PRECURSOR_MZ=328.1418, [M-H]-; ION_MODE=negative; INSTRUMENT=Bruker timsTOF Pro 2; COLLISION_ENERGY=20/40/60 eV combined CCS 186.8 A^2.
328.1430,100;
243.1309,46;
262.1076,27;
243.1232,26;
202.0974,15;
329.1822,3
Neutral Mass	329.1488
Formula	C16H19N5O3
Precursor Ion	C16H18N5O3-
Groups	amide; lactam; pyrazole
Smiles	Cc1cc(C(=O)NC2CC(=O)N(C3CC3)C2c2ccnn2C)on1
